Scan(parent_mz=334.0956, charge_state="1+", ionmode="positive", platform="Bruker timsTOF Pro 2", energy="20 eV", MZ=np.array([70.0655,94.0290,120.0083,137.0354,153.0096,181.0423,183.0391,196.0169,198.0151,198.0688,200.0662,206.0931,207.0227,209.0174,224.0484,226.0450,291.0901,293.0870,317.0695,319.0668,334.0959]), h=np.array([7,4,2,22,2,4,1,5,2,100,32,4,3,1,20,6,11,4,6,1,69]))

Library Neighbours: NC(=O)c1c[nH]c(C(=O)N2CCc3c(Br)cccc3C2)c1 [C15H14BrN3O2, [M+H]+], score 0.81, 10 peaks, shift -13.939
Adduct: [M+H]+
Neutral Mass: 333.0880
Candidate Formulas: C16H16ClN3O3 (+0.9 ppm), C12H14F3N5OS (+3.6 ppm), C12H9F2N9O (-4.5 ppm), C11H13F6N3O2 (-8.6 ppm); 73 CHNOPSFCl formulas within 10 ppm
Formula: C16H16ClN3O3
Rdbe: 10
Groups: amide, benzene ring, pyrrolidine, aryl chloride
Smiles: NC(=O)c1c[nH]c(C(=O)N2CCC(Oc3cccc(Cl)c3)C2)c1
